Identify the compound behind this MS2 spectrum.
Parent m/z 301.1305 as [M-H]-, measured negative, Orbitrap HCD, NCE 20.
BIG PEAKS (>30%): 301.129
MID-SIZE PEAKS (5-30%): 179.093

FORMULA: C15H18N4O3
SMILES: Cc1cc(C(=O)Nc2nn(C)c3c2CC(C)C(=O)N3)c(C)o1
